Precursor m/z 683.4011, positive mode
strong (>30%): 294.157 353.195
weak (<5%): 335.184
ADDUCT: [2M+Na]+
FORMULA: C18H26N4O2
SMILES: CCCn1c(CN2CCCC(O)(CC(N)=O)C2)nc2ccccc21
INSTRUMENT: Bruker timsTOF Pro 2
COLLISION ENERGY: 60 eV
CCS: 256.7
